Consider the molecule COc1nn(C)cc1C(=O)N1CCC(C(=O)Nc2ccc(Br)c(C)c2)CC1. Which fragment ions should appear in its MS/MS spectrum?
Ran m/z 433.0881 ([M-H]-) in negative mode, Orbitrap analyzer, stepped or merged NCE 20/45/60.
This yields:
m/z=41.998 rel_int=16 / m/z=78.918 rel_int=100 / m/z=183.976 rel_int=88 / m/z=433.090 rel_int=98
